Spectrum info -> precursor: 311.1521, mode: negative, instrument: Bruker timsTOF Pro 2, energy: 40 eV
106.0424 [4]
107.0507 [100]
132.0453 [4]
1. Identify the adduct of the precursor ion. [M-H]-
2. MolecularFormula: C17H20N4O2
3. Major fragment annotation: 132.0453 C8H6NO-; 107.0507 C7H7O-; 106.0424 C5H4N3-
4. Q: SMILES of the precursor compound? Cc1cc(O)ccc1C(=O)NCc1nnc(C2CC2)n1C1CC1
